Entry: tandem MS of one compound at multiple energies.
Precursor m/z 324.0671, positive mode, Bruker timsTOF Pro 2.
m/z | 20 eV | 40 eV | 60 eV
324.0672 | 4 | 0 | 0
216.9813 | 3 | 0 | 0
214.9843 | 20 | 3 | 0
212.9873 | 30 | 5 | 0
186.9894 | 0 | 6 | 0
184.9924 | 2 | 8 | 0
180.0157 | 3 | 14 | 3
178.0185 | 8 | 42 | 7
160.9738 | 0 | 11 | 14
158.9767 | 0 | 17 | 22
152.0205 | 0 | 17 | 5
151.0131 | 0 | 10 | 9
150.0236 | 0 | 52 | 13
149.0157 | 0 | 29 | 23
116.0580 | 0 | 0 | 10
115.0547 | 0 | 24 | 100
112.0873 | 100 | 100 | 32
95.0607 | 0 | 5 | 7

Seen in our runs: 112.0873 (C5H10N3+) tops the low-energy scan, 115.0547 (C9H7+) tops the high-energy scan.
What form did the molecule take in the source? [M+H]+
MS2 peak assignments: 212.9873 C10H7Cl2O+, 158.9767 C7H5Cl2+, 150.0236 C9H7Cl+, 149.0157 C9H6Cl+, 115.0547 C9H7+, 112.0873 C5H10N3+
State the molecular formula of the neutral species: C15H15Cl2N3O
Name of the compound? rac-(1R,2R)-2-(2,6-dichlorophenyl)-N-(3,4-dimethyl-1H-pyrazol-5-yl)cyclopropane-1-carboxamide
Proposed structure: Cc1n[nH]c(NC(=O)C2CC2c2c(Cl)cccc2Cl)c1C
